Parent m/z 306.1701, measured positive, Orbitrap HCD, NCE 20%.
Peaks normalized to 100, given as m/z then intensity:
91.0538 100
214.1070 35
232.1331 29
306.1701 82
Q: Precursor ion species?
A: [M+H]+
Q: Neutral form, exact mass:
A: 305.1627
Q: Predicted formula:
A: C17H23NO4
Q: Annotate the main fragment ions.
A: 232.1331 C14H18NO2+, 214.1070 C10H16NO4+, 91.0538 C7H7+
Q: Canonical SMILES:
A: CCOC(=O)C1CCC(C(=O)OCC)N1Cc1ccccc1
